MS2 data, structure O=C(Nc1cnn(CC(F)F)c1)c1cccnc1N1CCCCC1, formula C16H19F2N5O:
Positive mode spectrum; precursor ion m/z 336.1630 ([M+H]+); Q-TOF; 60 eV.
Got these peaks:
78.0350 15%
92.0505 13%
108.0455 7% = C6H6NO+
116.0505 13%
118.0532 7%
119.0612 12%
121.0406 11% = C6H5N2O+
131.0620 20%
132.0694 14%
133.0769 100%
135.0560 9% = C7H7N2O+
144.0728 16%
145.0766 10%
147.0562 17% = C8H7N2O+
154.0661 7%
156.0689 16%
161.0730 81%
169.0770 12%
171.0927 38%
189.1033 10% = C11H13N2O+
